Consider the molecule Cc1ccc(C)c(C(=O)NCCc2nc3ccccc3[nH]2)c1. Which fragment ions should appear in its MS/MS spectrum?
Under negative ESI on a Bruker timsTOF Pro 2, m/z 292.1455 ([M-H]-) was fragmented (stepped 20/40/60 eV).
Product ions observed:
130.054 24
131.062 100
143.062 10
148.077 3
292.146 84
